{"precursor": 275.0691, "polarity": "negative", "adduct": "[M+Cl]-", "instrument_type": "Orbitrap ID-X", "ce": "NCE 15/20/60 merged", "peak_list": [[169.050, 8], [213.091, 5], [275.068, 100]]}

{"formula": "C12H16O5", "precursor_ion": "C12H16ClO5-", "fragments": "169.050 C8H9O4-", "class": "Carbonyl compounds", "name": "Acremine I", "smiles": "CC(C)(O)C1OC1C1=CC(=O)C2(C)OC2C1O"}
